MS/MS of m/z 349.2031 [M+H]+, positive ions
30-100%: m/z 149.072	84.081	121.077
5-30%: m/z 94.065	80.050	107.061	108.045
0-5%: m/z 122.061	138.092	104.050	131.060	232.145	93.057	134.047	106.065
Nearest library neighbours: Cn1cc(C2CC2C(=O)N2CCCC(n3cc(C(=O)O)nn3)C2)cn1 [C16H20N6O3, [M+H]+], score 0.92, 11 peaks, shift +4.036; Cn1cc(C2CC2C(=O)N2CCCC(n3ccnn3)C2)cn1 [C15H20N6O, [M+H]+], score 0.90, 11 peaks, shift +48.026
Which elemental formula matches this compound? C21H24N4O
Which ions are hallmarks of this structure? 84.081 = tetrahydropyridinium (piperidine type)
Determine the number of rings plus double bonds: 12
Which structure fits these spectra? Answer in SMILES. Cn1cc(C2CC2C(=O)N2CCCCC2C(C#N)c2ccccc2)cn1
Instrument: Bruker timsTOF Pro 2
Energy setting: 40 eV
Collision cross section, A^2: 193.5
